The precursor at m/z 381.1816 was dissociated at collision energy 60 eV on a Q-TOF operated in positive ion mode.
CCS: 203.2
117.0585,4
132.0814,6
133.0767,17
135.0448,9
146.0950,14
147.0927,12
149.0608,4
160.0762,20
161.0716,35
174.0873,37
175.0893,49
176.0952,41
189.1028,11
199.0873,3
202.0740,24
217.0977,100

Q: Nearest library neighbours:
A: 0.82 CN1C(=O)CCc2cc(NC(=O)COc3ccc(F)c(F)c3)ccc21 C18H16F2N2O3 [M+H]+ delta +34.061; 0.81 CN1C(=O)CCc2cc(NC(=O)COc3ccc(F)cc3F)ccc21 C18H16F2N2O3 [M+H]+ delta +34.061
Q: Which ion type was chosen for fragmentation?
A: [M+H]+
Q: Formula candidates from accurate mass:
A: C22H24N2O4 (+1.9 ppm), C12H25FN8O3S (-2.9 ppm), C17H30FO6P (-5.5 ppm), C15H26F6N2S (+5.9 ppm); 84 CHNOPSFCl formulas within 10 ppm
Q: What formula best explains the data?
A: C22H24N2O4
Q: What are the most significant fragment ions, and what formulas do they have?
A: 217.0977 C12H13N2O2+; 176.0952 C10H12N2O+; 175.0893 C10H11N2O+
Q: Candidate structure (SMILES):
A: C1CC(=O)N(C)c2ccc(NC(=O)COc3cccc4c3OC(C)(C)C4)cc21
